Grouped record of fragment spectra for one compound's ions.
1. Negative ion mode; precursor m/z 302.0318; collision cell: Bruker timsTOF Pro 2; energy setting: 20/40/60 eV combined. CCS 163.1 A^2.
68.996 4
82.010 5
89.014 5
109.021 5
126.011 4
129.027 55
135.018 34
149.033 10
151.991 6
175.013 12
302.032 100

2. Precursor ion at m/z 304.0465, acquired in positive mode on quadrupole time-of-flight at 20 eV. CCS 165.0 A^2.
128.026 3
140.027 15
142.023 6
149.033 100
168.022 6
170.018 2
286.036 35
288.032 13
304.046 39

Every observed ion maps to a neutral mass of 303.0391 from 302.0318 as [M-H]-; 303.0392 from 304.0465 as [M+H]+.
Q: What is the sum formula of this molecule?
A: C12H9ClF3N3O
Q: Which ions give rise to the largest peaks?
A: from the [M+H]+ precursor, 286.036 C12H8ClF3N3+; 168.022 C8H7ClNO+; 149.033 C5H4F3N2+
Q: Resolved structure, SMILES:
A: O=C(Cn1ccc(C(F)(F)F)n1)Nc1cccc(Cl)c1
Q: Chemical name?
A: N-(3-chlorophenyl)-2-[3-(trifluoromethyl)-1H-pyrazol-1-yl]acetamide
